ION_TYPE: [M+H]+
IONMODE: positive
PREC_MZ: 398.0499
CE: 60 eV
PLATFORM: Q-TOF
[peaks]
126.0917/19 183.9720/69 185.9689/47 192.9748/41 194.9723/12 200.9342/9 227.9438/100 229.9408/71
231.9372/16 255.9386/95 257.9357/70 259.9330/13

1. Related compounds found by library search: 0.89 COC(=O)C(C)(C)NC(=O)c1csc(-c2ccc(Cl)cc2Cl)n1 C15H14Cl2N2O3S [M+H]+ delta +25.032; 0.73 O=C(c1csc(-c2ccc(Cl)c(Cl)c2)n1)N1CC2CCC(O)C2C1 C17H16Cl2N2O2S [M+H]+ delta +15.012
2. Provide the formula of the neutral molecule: C17H17Cl2N3O2S
3. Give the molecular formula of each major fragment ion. 255.9386 C10H4Cl2NOS+, 227.9438 C9H4Cl2NS+, 192.9748 C9H4ClNS+, 126.0917 C7H12NO+
4. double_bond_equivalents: 10
5. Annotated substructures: amide; tertiary amine; benzene ring; morpholine; pyrrolidine; thiazole; aryl chloride
6. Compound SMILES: CN1CCOC2CN(C(=O)c3csc(-c4ccc(Cl)c(Cl)c4)n3)CC21
